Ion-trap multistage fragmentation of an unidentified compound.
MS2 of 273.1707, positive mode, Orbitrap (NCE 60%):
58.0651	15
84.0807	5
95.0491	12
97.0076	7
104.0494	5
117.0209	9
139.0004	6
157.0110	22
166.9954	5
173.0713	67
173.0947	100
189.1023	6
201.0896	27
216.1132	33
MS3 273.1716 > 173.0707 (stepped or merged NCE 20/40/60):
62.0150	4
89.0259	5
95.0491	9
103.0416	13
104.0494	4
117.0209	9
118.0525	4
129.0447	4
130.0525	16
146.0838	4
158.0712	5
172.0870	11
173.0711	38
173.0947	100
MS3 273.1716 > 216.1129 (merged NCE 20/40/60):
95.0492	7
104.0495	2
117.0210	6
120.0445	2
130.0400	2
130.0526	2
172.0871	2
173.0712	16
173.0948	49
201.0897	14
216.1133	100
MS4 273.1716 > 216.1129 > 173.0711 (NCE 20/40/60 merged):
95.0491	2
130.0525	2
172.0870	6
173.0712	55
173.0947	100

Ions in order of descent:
C15H21N4O+ -(C5H12N2)-> C10H9N2O+
C15H21N4O+ -(C3H7N)-> C12H14N3O+ -(C2H5N)-> C10H9N2O+
- Give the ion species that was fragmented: [M+H]+
- From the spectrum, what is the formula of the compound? C15H20N4O
- SMILES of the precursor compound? COc1ccc2nc(N3CCN(C)CC3)c(C)nc2c1
- Can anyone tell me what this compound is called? 6-methoxy-3-methyl-2-(4-methylpiperazin-1-yl)quinoxaline
